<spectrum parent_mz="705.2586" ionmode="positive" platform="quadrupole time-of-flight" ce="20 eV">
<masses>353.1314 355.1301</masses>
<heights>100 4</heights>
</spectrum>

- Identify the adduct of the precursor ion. [2M+H]+
- MONOISOTOPIC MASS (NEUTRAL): 352.1245
- Which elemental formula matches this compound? C20H20N2O2S
